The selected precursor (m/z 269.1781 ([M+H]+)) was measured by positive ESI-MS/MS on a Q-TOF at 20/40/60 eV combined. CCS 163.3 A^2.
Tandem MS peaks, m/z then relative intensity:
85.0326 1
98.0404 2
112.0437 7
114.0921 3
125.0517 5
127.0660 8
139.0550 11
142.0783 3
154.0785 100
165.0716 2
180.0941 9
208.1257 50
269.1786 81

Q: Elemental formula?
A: C13H21FN4O
Q: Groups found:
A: alcohol; secondary amine; aniline nitrogen; piperidine; pyrimidine; aryl fluoride
Q: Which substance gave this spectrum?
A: 2-{[1-(6-ethyl-5-fluoropyrimidin-4-yl)piperidin-4-yl]amino}ethan-1-ol
Q: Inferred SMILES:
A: CCc1ncnc(N2CCC(NCCO)CC2)c1F
